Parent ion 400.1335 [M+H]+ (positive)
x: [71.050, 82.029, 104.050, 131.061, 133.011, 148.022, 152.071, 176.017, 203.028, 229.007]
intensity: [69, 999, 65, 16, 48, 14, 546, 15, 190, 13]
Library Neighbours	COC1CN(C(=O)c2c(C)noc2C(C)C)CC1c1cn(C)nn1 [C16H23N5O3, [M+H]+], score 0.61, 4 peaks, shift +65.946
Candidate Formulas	C17H28ClF2NOS2 (-1.7 ppm), C20H21N3O4S (+2.4 ppm), C19H20F3NO5 (-7.9 ppm); 147 CHNOPSFCl formulas within 10 ppm
Formula	C20H21N3O4S
Rdbe	12
Smiles	CCOC(=O)c1sc(NC(=O)c2c(C)noc2C(C)C)nc1-c1ccccc1
Instrument	Bruker timsTOF Pro 2
Collision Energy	60 eV
Ccs	201.3
